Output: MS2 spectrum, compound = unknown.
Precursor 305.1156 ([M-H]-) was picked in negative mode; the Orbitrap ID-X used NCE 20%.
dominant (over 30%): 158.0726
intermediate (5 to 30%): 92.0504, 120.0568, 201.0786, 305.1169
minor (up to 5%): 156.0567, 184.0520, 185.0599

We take [M-H]-, so the intact neutral weighs 305.1156 + 1.0073 = 306.1229 Da.
Mass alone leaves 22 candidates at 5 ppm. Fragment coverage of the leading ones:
C16H14N6O -0.1 ppm, 100%
C8H15F5N6O +0.4 ppm, 87%
C8H16ClFN10 -1.0 ppm, 100%
C13H15FN6O2 -3.8 ppm, 100%
Result: C16H14N6O (-0.1 ppm, RDBE 13). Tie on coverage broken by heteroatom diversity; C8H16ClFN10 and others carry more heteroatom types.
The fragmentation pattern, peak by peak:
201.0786 C10H9N4O-, loss of C6H4N2
185.0599 C10H7N3O-, loss of C6H6N3
158.0726 C9H8N3-, loss of C7H5N3O
156.0567 C9H6N3-, loss of C7H7N3O
120.0568 C6H6N3-, loss of C10H7N3O
Solution: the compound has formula C16H14N6O and SMILES n1(-c2ccccc2)ncc(C(=O)NN=Cc2cccnc2)c1N.
Be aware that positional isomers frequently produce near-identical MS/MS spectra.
